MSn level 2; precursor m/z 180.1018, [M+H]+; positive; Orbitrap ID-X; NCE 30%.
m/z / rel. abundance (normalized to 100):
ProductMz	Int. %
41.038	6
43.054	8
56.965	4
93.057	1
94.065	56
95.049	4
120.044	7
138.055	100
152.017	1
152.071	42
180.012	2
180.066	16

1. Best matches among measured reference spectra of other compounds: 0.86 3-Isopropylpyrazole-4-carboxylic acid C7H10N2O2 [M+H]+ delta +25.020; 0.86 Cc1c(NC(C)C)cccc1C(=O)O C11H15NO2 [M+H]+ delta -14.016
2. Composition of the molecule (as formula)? C10H13NO2
3. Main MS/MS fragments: 152.071 C8H10NO2+, 138.055 C7H8NO2+, 120.044 C7H6NO+, 94.065 C6H8N+, 43.054 C3H7+
4. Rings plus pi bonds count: 5
